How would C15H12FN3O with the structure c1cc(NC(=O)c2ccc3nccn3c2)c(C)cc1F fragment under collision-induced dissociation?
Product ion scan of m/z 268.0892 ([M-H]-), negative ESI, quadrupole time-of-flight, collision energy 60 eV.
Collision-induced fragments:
(90.035, 0.03) <C6H4N->
(91.030, 0.42)
(115.029, 0.08) <C7H3N2->
(117.046, 1.00) <C7H5N2->
Collision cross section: 171.3
